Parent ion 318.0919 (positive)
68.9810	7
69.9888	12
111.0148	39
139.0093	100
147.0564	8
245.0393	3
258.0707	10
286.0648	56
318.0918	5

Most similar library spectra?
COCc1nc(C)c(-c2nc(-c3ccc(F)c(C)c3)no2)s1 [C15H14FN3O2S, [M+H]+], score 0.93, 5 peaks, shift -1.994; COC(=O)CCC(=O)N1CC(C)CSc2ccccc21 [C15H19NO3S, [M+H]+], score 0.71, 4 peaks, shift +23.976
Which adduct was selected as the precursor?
[M+H]+
What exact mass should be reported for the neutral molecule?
317.0834
Candidate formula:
C15H15N3O3S
Can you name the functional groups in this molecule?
methoxy; benzene ring; thiazole
Give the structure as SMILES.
COCc1nc(C)c(-c2nc(-c3ccc(OC)cc3)no2)s1
What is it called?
5-[2-(methoxymethyl)-4-methyl-1,3-thiazol-5-yl]-3-(4-methoxyphenyl)-1,2,4-oxadiazole
Instrument:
Bruker timsTOF Pro 2
Collision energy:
stepped 20/40/60 eV
Collision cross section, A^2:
178.9
